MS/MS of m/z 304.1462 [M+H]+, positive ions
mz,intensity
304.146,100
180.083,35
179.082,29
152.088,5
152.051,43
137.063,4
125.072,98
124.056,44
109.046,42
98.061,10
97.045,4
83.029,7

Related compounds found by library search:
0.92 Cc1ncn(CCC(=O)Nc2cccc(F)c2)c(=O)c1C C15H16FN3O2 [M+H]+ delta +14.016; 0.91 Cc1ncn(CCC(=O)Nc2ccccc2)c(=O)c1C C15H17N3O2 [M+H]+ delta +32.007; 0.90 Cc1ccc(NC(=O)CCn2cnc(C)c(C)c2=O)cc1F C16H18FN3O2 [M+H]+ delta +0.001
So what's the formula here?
C16H18FN3O2
Elemental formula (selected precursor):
C16H19FN3O2+
Main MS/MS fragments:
152.051 C8H7FNO+; 124.056 C7H7FN+; 109.046 C7H6F+
Diagnostic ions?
109.046 = fluorobenzyl
Compound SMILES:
Cc1ccc(F)cc1NC(=O)CCn1cnc(C)c(C)c1=O
Which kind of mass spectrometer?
Bruker timsTOF Pro 2
CE:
20/40/60 eV combined
CCS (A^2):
174.9
